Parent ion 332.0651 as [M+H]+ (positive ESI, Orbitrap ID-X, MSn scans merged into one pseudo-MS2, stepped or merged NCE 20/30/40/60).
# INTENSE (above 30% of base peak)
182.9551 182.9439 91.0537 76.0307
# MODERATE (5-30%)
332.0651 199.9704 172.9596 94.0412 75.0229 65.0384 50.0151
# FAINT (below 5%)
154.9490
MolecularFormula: C17H18BrNO. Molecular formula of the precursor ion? C17H19BrNO+. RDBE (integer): 9. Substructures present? amide, benzene ring, aryl bromide. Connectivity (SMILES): O=C(NCCCCc1ccccc1)c1cccc(Br)c1. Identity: 3-bromo-N-(4-phenylbutyl)benzamide.
